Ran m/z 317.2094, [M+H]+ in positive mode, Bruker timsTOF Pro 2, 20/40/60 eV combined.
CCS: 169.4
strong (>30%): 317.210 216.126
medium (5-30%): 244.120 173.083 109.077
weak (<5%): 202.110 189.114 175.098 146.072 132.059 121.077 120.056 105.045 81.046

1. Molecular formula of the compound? C16H24N6O
2. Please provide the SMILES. c1c(C)nn(-c2cncc(N(C)CC(=O)N(CC)CC)n2)c1C
